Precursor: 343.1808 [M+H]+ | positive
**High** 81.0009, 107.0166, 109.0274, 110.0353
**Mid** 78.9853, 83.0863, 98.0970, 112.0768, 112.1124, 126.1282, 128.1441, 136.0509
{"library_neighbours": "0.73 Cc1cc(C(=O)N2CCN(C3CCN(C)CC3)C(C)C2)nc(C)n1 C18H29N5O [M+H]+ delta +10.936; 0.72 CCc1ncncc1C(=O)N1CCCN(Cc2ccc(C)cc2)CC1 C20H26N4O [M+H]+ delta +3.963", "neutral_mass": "342.1726", "formula": "C15H26N4O3S", "fragments": "110.0353 C4H4N3O+, 107.0166 C3H7O2S+, 81.0009 CH5O2S+", "smiles": "CC1CCN(C(=O)Nc2ccn(CCS(C)(=O)=O)n2)CC(C)C1", "name": "N-[1-(2-methanesulfonylethyl)-1H-pyrazol-3-yl]-3,5-dimethylazepane-1-carboxamide", "instrument": "Bruker timsTOF Pro 2", "collision_energy": "60 eV", "ccs": "182.0"}
